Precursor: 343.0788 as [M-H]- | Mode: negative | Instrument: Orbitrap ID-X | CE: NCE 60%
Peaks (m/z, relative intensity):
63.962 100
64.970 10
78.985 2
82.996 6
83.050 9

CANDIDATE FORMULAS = C14H20N2O4S2 (-1.1 ppm), C16H15F3O5 (-3.1 ppm), C13H15F2N4O3P (+3.2 ppm); 49 CHNOPSFCl formulas within 5 ppm
FORMULA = C14H20N2O4S2
SMILES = O=C(NCc1cccs1)N1CCOC2(CCS(=O)(=O)CC2)C1
